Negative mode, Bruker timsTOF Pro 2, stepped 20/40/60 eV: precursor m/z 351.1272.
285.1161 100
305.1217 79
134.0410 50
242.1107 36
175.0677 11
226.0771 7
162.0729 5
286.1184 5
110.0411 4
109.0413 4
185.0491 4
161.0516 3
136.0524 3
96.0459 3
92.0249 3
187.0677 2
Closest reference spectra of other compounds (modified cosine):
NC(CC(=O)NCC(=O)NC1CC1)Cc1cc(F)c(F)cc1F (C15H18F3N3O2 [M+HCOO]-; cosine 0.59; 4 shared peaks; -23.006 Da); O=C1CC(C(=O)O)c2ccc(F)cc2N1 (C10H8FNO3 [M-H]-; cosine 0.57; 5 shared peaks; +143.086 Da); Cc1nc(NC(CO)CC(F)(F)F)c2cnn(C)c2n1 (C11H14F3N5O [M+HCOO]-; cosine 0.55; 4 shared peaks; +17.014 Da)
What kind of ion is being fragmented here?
[M+HCOO]-
Monoisotopic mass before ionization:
306.1292
Possible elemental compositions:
C15H16F2N4O (-0.7 ppm), C14H24Cl2N2O (+7.9 ppm), C9H18F4N4O3 (-8.2 ppm), C9H19ClN8O2 (-9.6 ppm); 36 CHNOPSFCl formulas within 10 ppm
Write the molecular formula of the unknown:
C15H16F2N4O
Functional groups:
amide; tertiary amine; benzene ring; pyrrolidine; pyrazole; aryl fluoride
Structural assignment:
NC(=O)C1CC(F)CN1Cc1ccnn1-c1ccc(F)cc1
